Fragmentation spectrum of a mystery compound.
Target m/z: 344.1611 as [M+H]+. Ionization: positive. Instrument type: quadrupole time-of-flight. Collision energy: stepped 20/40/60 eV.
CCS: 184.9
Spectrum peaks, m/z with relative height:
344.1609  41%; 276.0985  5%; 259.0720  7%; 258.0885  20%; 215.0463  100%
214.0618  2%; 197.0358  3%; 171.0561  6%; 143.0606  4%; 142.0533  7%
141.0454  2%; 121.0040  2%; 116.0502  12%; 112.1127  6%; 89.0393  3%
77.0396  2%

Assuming [M+H]+, what neutral mass results? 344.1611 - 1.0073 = 343.1538 Da.
Even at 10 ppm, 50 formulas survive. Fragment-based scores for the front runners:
C9H23FN7O4P +1.5 ppm, 81%
C18H21N3O4 +1.8 ppm, 90%
C16H23F2N3OS +2.4 ppm, 86%
C18H21N3O4 accounts for m/z 197.0358 as C11H5N2O2+, something the runner-up C16H23F2N3OS cannot do.
Chosen: C18H21N3O4. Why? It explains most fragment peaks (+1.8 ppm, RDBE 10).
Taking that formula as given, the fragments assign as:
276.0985 C13H14N3O4+, loss of C5H8
259.0720 C13H11N2O4+, loss of C5H11N
258.0885 C13H12N3O3+, loss of C5H10O
215.0463 C11H7N2O3+, loss of C7H15NO
171.0561 C10H7N2O+, loss of C8H15NO3
143.0606 C9H7N2+, loss of C9H15NO4
142.0533 C9H6N2+, loss of C9H16NO4
112.1127 C7H14N+, loss of C11H8N2O4
Matched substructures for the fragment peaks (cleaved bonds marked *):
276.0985 *OCCN(*)C(=O)c1cc(C(=O)O)n(-c2ccccc2)n1
215.0463 *C(=O)c1cc(C(=O)O)n(-c2ccccc2)n1
143.0606 *c1cc(*)n(-c2ccccc2)n1
142.0533 *c1cc(*)n(-c2ccccc2)n1
The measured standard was 1-phenyl-3-(2-propylmorpholine-4-carbonyl)-1H-pyrazole-5-carboxylic acid (C18H21N3O4), SMILES CCCC1CN(C(=O)c2cc(C(=O)O)n(-c3ccccc3)n2)CCO1.
